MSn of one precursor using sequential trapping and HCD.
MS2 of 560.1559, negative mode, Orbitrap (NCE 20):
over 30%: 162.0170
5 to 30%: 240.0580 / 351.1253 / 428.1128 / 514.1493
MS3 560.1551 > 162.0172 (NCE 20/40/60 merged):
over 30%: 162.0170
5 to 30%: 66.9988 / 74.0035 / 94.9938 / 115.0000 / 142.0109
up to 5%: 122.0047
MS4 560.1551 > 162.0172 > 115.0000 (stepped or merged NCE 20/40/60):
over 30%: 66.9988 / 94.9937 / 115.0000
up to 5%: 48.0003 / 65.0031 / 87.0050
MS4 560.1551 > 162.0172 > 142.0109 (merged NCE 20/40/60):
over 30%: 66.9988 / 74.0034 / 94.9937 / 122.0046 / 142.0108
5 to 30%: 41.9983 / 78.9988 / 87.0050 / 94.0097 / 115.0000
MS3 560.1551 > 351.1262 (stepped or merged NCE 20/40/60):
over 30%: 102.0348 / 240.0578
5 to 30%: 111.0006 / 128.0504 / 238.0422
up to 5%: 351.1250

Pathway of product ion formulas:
C28H26ClF3N3O4- -(C22H23ClN2O3)-> C6H3F3NO- -(CH2FN)-> C5HF2O-
C28H26ClF3N3O4- -(C22H23ClN2O3)-> C6H3F3NO- -(FH)-> C6H2F2NO-
C28H26ClF3N3O4- -(C7H6F3NO3)-> C21H20ClN2O-
Q: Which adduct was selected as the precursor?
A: [M+HCOO]-
Q: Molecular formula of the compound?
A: C27H25ClF3N3O2
Q: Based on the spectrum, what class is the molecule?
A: Phenylpropanoids and polyketides / Stilbenes
Q: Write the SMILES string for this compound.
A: CC(NC(=O)C(C)(C)Oc1ccc(C(F)(F)F)cn1)C(Cc1ccc(Cl)cc1)c1cccc(C#N)c1
